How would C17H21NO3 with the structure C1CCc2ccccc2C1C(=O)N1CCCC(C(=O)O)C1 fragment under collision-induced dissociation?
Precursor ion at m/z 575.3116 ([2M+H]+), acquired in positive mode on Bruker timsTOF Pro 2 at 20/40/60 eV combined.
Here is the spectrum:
112.074 (34), 130.087 (127, C6H12NO2+), 131.087 (130, C10H11+), 288.160 (999, C17H22NO3+)
Collision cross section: 219.7
